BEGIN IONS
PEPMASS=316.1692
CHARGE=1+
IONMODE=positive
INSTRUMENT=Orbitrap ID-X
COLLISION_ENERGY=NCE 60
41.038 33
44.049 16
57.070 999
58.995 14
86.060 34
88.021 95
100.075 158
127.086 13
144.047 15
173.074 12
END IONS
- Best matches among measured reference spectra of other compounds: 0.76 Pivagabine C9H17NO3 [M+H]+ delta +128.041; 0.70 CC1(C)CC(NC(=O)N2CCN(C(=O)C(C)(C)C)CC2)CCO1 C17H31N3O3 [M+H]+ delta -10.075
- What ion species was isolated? [M+H]+
- What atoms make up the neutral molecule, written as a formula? C14H25N3O3S
- SMILES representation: CC(=O)NCCCNC(=O)C1CSCN1C(=O)C(C)(C)C
